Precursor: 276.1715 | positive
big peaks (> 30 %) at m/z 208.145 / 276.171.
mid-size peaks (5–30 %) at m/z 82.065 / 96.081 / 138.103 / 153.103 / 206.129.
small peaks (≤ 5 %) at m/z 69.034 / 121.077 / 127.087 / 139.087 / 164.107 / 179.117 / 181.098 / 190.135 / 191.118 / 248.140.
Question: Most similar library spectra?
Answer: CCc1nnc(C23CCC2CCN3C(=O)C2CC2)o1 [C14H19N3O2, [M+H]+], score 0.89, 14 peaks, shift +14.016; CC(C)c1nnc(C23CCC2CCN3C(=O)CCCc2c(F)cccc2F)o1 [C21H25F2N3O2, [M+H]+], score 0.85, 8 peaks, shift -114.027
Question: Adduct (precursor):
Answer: [M+H]+
Question: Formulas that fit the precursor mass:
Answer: C12H22FN3O3 (-1.1 ppm), C15H21N3O2 (+3.1 ppm), C10H22ClN7 (+6.2 ppm); 9 CHNOPSFCl formulas within 10 ppm
Question: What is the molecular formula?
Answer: C15H21N3O2
Question: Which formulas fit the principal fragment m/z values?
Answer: 208.145 C11H18N3O+; 206.129 C11H16N3O+; 153.103 C8H13N2O+; 138.103 C7H12N3+; 121.077 C7H9N2+; 96.081 C6H10N+; 82.065 C5H8N+; 69.034 C4H5O+
Question: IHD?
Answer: 7
Question: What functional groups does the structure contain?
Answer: amide; pyrrolidine
Question: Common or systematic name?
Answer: rac-(1R,5R)-2-cyclopropanecarbonyl-1-[5-(propan-2-yl)-1,3,4-oxadiazol-2-yl]-2-azabicyclo[3.2.0]heptane
Question: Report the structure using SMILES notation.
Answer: CC(C)c1nnc(C23CCC2CCN3C(=O)C2CC2)o1
Question: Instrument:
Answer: Bruker timsTOF Pro 2
Question: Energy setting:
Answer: 20 eV
Question: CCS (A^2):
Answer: 165.0
